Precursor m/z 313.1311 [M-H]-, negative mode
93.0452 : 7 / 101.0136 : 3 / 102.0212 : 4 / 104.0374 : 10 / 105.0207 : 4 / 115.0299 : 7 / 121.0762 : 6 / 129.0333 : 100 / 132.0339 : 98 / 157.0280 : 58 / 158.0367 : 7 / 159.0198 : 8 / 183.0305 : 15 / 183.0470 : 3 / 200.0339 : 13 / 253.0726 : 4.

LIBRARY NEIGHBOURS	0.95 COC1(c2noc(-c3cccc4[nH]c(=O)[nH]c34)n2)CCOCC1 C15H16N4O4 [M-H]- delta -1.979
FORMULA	C16H18N4O3
FRAGMENTS	183.0305 C9H3N4O-; 132.0339 C7H4N2O-; 93.0452 C5H5N2-
GROUPS	methoxy, benzene ring, imidazole
SMILES	COC1(c2noc(-c3cccc4[nH]c(=O)[nH]c34)n2)CCCCC1
INSTRUMENT	Bruker timsTOF Pro 2
COLLISION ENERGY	60 eV
CCS	181.2
